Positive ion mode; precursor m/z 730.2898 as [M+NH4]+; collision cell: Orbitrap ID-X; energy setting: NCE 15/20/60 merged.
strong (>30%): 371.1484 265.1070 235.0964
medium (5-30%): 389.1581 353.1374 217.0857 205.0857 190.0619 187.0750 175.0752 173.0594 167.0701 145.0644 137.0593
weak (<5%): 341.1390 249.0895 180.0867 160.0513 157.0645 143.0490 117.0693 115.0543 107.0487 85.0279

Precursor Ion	C33H48NO17+
Fragments	371.1484 C21H23O6+; 265.1070 C14H17O5+; 235.0964 C13H15O4+; 205.0857 C12H13O3+; 175.0752 C11H11O2+; 173.0594 C11H9O2+; 145.0644 C10H9O+; 137.0593 C8H9O2+
Formula	C33H44O17
Rdbe	12
Class	Lignans, neolignans and related compounds / Lignan glycosides
Np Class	Shikimates and Phenylpropanoids > Lignans > Furofuranoid lignans
Smiles	COc1cc(C2OCC3C(c4cc(OC)c(OC5OC(CO)C(O)C(O)C5O)c(OC)c4)OCC23)ccc1OC1OC(CO)C(O)C(O)C1O
Name	(+)-Medioresinol Di-O-
Main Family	Araliaceae
